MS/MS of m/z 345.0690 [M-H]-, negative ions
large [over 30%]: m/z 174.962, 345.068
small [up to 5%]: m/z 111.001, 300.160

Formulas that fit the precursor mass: C14H19ClN2O4S (+2.5 ppm), C10H18O13 (+4.4 ppm), C11H15ClN6O5 (-8.6 ppm), C12H18F3O6P (-8.8 ppm); 118 CHNOPSFCl formulas within 10 ppm. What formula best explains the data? C14H19ClN2O4S. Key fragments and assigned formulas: 174.962 C6H4ClO2S-. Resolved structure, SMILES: CC(C)=CCNC(=O)C(CO)NS(=O)(=O)c1ccc(Cl)cc1. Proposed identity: 2-(4-chlorobenzenesulfonamido)-3-hydroxy-N-(3-methylbut-2-en-1-yl)propanamide. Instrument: Bruker timsTOF Pro 2. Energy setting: 20 eV. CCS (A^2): 179.0.
